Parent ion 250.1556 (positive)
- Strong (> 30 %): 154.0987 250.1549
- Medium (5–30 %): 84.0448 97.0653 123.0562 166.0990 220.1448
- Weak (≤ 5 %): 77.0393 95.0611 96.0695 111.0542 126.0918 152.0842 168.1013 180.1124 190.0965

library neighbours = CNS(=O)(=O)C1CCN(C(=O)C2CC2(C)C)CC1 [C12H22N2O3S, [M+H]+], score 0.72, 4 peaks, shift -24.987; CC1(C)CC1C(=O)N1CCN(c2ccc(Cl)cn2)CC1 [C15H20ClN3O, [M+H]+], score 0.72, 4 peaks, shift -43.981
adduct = [M+H-H2O]+
candidate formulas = C13H21N3O3 (+2.2 ppm), C11H23F2N3S (+3.0 ppm), C11H26NO4P (-4.0 ppm), C8H22ClN7O (+5.4 ppm), C13H24ClF2N (+8.8 ppm); 10 CHNOPSFCl formulas within 10 ppm
formula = C13H21N3O3
precursor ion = C13H20N3O2+
rdbe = 5
smiles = COc1cc(C)nc(N(C)CC2(O)CCOCC2)n1
instrument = Bruker timsTOF Pro 2
collision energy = 20/40/60 eV combined
ccs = 153.8
